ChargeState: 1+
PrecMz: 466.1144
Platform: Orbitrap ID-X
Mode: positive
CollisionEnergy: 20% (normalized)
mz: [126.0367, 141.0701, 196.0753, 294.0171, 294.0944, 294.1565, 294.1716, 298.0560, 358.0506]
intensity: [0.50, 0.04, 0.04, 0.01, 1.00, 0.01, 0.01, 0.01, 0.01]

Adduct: [M+H]+
Candidate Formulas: C25H23NO4S2 (+0.6 ppm), C17H19N7O7S (+1.0 ppm), C20H24ClN5O2S2 (+2.4 ppm), C21H24Cl2F3NO3 (-3.0 ppm), C12H19F4N7O6S (+3.8 ppm); 165 CHNOPSFCl formulas within 5 ppm
Formula: C25H23NO4S2
Fragments: 294.0944 C18H16NOS+; 196.0753 C13H10NO+; 141.0701 C11H9+; 126.0367 C6H8NS+
Smiles: COc1ccc(S(=O)(=O)C(CNC(=O)Cc2cccc3ccccc23)c2cccs2)cc1
